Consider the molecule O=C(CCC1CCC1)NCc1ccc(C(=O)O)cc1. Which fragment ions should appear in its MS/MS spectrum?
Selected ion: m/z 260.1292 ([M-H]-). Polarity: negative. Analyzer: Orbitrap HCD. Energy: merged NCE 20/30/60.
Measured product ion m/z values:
- Strong (>30%): 260.128 [C15H18NO3-], 216.138 [C14H18NO-], 126.092 [C7H12NO-], 41.998 [CNO-]
